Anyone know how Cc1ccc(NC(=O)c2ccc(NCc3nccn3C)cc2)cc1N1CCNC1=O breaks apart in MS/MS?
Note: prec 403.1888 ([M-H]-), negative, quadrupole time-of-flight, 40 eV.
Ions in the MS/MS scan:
big peaks at m/z 252.1141 [C15H14N3O-].
mid-size peaks at m/z 307.1216 [C17H15N4O2-] 308.1281 [C17H16N4O2-].
small peaks at m/z 403.1911 [C22H23N6O2-].
